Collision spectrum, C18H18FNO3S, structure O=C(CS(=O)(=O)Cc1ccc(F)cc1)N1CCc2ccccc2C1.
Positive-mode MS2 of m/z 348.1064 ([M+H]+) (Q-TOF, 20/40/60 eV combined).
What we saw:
109.0455 / 1.00
284.1444 / 0.09
83.0295 / 0.07
348.1069 / 0.04
174.0919 / 0.04
134.0970 / 0.03
105.0704 / 0.02
Ion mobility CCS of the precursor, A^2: 171.4
